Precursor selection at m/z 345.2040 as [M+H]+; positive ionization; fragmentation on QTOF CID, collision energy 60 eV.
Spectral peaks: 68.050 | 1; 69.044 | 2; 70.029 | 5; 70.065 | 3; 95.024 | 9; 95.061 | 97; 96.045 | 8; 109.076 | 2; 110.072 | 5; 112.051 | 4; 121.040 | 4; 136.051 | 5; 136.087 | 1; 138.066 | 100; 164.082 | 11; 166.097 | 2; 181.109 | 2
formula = C17H24N6O2
smiles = CCOc1ccnc(N2CCN(C(=O)CCc3cnn(C)c3)CC2)n1
